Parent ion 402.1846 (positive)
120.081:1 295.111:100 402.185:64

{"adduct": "[M+H]+", "candidate_formulas": "C21H27N3O3S (0.0 ppm), C12H29FN7O3PS (-0.2 ppm), C13H31N5O5S2 (+1.7 ppm), C13H26ClF2N7O3 (+4.9 ppm); 50 CHNOPSFCl formulas within 5 ppm", "formula": "C21H27N3O3S", "smiles": "C(CN1CCC(C(=O)c2ccc(NS(C)(=O)=O)cc2)CC1)c1cccc(C)n1", "instrument": "Orbitrap ID-X", "collision_energy": "NCE 20%"}
